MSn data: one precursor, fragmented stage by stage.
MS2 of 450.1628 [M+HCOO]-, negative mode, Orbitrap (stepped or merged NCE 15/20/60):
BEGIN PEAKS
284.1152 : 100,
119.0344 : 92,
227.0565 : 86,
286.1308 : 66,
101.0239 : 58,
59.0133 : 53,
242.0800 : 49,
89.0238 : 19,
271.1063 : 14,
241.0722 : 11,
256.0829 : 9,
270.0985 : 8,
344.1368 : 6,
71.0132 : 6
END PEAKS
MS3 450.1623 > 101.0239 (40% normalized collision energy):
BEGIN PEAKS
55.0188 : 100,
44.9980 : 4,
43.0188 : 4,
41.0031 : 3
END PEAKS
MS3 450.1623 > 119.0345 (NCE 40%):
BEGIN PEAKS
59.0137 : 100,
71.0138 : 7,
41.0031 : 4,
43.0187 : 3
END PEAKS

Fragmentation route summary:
C19H24N5O8- -(C15H19N5O5)-> C4H5O3-
C19H24N5O8- -(C15H17N5O4)-> C4H7O4-
FORMULA	C18H23N5O6
NP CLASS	Alkaloids > Pseudoalkaloids
SMILES	Cc1cc2nc3c(=O)[nH]c(=O)nc-3n(CC(O)C(O)C(O)CO)c2cc1N(C)C
NAME	Roseoflavin
MAIN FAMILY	Streptomycetaceae
